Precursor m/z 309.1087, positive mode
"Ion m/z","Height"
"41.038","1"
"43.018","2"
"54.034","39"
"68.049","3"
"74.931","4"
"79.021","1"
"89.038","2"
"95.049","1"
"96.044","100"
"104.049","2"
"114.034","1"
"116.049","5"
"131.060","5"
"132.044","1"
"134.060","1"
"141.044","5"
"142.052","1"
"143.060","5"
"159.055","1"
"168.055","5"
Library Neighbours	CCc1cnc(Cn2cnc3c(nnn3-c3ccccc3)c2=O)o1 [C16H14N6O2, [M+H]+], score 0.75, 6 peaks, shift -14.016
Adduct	[M+H]+
Formula	C15H12N6O2
Smiles	Cc1cnc(Cn2cnc3c(nnn3-c3ccccc3)c2=O)o1
Name	6-[(5-methyl-1,3-oxazol-2-yl)methyl]-3-phenyl-3H,6H,7H-[1,2,3]triazolo[4,5-d]pyrimidin-7-one
Instrument	Orbitrap ID-X
Collision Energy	60% (normalized)
